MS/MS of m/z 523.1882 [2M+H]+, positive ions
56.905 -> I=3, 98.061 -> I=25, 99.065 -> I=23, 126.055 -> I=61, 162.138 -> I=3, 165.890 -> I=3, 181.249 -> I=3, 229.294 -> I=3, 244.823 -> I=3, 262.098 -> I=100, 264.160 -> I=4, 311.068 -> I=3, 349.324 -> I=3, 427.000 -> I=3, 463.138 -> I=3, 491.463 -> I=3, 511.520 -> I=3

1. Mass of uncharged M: 261.0914
2. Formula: C13H12FN3O2
3. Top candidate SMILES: CN1CC(c2nc(-c3cccc(F)c3)no2)CC1=O
4. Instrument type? Bruker timsTOF Pro 2
5. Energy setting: 40 eV
6. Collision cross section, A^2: 216.3
